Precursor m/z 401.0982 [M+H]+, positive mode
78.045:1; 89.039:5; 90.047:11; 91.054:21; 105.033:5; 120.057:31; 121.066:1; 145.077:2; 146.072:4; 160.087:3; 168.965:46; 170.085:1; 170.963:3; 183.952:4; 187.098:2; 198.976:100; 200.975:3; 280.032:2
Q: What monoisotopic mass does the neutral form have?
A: 400.0899
Q: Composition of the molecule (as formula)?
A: C19H21BrN4O
Q: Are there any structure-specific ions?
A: 91.054 = benzyl/tropylium
Q: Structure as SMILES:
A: COc1ccc(Br)c(CN2CCC(c3nnc4ccccn34)CC2)c1
Q: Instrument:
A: Bruker timsTOF Pro 2
Q: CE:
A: 60 eV
Q: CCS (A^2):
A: 184.7
